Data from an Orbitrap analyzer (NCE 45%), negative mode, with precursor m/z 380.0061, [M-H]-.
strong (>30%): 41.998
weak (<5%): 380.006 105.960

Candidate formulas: C16H12FNO5S2 (-1.9 ppm), C14H6F3N5O3S (-2.5 ppm), C15H10F2N3O3PS (-3.9 ppm), C18H8ClN3O5 (-4.9 ppm); 86 CHNOPSFCl formulas within 5 ppm. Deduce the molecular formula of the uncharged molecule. C16H12FNO5S2. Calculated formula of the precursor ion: C16H11FNO5S2-. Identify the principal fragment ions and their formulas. 105.960 CNO3S-, 41.998 CNO-. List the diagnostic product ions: 41.998 = cyanate. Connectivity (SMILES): CS(=O)(=O)c1ccc(C2=C(c3ccc(F)cc3)C(=O)NS2(=O)=O)cc1.
